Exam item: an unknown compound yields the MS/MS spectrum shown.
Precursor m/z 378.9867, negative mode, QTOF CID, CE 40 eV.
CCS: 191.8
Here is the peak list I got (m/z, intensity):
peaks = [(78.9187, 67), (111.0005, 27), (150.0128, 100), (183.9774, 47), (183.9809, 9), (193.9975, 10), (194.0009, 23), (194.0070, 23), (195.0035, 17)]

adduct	[M-H]-
formula	C16H14BrClN2O2
smiles	Cc1cc(Br)ccc1NC(=O)CNC(=O)c1ccc(Cl)cc1
